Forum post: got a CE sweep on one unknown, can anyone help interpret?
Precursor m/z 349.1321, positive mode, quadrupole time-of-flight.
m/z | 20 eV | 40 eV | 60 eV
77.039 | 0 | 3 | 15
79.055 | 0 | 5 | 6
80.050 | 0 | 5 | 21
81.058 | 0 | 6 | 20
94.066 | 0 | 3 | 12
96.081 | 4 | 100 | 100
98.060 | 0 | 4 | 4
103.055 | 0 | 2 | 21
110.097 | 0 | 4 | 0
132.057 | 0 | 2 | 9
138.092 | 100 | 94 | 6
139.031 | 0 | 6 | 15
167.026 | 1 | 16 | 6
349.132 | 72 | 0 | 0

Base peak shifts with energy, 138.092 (C8H12NO+) first, then 96.081 (C6H10N+) at the top of the ramp.
Adduct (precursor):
[M+H]+
Interpreted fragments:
167.026 C9H8ClO+, 139.031 C8H8Cl+, 138.092 C8H12NO+, 103.055 C8H7+, 96.081 C6H10N+, 94.066 C6H8N+, 81.058 C5H7N+, 80.050 C5H6N+
Anyone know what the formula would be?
C18H21ClN2O3
Report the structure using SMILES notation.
Cc1noc(C)c1C(C)(C)NC(=O)C1COc2ccc(Cl)cc2C1
Identify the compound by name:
6-chloro-N-[2-(3,5-dimethyl-1,2-oxazol-4-yl)propan-2-yl]-3,4-dihydro-2H-1-benzopyran-3-carboxamide
